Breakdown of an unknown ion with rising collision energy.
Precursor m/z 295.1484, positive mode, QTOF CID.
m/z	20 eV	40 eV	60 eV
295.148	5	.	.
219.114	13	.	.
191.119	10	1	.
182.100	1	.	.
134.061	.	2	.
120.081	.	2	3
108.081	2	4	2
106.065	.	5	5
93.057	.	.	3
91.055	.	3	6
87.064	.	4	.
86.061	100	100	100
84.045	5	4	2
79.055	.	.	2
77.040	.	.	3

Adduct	[M+H]+
Fragments	219.114 C12H15N2O2+; 86.061 C4H8NO+
Formula	C15H22N2O2S
Smiles	CC(C)SCc1cccc(NC(=O)C2COCCN2)c1
Name	N-{3-[(propan-2-ylsulfanyl)methyl]phenyl}morpholine-3-carboxamide
